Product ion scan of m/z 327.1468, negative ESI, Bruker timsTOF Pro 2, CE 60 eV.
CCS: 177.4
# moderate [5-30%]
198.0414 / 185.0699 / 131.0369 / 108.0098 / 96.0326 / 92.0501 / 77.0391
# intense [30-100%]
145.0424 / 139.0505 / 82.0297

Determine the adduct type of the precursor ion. [M-H]-
What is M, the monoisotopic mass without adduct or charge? 328.1535
Any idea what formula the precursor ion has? C17H19N4O3-
Annotate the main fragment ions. 139.0505 C6H7N2O2-, 108.0098 C5H2NO2-, 82.0297 C4H4NO-
Assignment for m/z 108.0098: C5H2NO2-
Neutral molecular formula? C17H20N4O3
Present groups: amide, aniline nitrogen, benzene ring, pyrimidine
Structure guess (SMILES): Cn1c(CNc2ccccc2C(=O)NC2CC2)cc(=O)n(C)c1=O
